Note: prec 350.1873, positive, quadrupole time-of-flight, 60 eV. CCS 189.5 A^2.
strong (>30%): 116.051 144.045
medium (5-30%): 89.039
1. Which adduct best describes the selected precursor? [M+H]+
2. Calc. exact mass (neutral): 349.1790
3. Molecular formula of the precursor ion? C21H24N3O2+
4. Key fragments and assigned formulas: 144.045 C9H6NO+, 116.051 C8H6N+, 89.039 C7H5+
5. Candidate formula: C21H23N3O2
6. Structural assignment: COc1cccc(NC2CCN(C(=O)c3ccc4cc[nH]c4c3)CC2)c1
